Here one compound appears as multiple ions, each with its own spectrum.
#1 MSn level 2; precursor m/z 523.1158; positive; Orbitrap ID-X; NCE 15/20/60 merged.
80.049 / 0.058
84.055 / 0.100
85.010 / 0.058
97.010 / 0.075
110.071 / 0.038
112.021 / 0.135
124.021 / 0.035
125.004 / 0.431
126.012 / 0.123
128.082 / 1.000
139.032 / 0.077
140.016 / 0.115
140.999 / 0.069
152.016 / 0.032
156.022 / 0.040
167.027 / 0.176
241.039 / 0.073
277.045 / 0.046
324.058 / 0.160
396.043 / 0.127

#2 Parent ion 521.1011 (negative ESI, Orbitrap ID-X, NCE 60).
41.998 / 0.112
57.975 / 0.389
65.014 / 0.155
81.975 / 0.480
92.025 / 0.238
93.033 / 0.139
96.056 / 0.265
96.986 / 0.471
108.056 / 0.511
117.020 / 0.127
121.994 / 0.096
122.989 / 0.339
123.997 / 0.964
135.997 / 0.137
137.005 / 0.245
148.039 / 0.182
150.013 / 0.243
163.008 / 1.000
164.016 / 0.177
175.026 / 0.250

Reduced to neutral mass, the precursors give 522.1085 from 523.1158 as [M+H]+; 522.1084 from 521.1011 as [M-H]-.
Formula	C19H22N8O6S2
Fragments	from the [M-H]- precursor, 163.008 C6H3N4S-; 123.997 C4H2N3S-; 108.056 C5H6N3-; 96.986 C3HN2S-; 81.975 C3NS-
Class	Organoheterocyclic compounds > Lactams > Beta lactams
Smiles	CON=C(C(=O)NC1C(=O)N2C(C(=O)O)=C(Cn3ccc(=N)n3CCO)CSC12)c1csc(N)n1
Name	cefoselisum
